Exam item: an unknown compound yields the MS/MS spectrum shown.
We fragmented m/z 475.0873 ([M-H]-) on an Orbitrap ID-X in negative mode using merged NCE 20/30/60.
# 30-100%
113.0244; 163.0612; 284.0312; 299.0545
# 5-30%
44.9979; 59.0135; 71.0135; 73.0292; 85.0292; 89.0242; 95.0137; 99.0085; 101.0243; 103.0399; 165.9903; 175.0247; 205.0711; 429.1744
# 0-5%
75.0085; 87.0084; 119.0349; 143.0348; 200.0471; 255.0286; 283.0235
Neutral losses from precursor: C6H8O6 (an anhydro-hexuronic acid) to 299.0545
Based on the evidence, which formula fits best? C22H20O12
Which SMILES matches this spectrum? COc1c(OC2OC(C(=O)O)C(O)C(O)C2O)cc2oc(-c3ccc(O)cc3)cc(=O)c2c1O
What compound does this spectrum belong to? 6-O-Methylscutellarin
